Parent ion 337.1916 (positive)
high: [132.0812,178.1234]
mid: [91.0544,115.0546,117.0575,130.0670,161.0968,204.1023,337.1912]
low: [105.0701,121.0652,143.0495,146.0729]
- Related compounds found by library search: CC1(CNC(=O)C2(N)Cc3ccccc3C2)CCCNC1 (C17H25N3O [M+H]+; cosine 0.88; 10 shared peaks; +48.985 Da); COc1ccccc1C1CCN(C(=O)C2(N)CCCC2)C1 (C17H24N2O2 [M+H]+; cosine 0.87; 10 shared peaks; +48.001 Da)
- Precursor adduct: [M+H]+
- What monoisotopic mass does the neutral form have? 336.1838
- Write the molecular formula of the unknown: C21H24N2O2
- Which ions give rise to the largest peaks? 178.1234 C11H16NO+, 161.0968 C11H13O+, 132.0812 C9H10N+, 117.0575 C8H7N+, 115.0546 C9H7+
- What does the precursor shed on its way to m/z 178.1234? C10H9NO
- Tentative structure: COc1ccccc1C1CCN(C(=O)C2(N)Cc3ccccc3C2)C1
- MS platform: Bruker timsTOF Pro 2
- CE: 20/40/60 eV combined
- CCS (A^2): 178.2
